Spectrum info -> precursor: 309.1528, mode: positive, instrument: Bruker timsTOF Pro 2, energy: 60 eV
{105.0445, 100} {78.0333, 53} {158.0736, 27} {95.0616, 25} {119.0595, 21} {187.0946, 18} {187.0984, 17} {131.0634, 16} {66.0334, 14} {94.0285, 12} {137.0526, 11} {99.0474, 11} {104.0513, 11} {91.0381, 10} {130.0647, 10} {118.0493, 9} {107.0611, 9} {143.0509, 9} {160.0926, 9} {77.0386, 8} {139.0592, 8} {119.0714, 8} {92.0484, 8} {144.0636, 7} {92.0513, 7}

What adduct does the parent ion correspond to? [M+H]+
Identify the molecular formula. C15H18F2N4O
Molecular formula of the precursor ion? C15H19F2N4O+
Fragment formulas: 119.0595 C7H7N2+; 105.0445 C6H5N2+; 78.0333 C5H4N+
In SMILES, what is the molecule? Cc1cnn(-c2cccc(N3CCC(F)(F)C(CO)C3)n2)c1
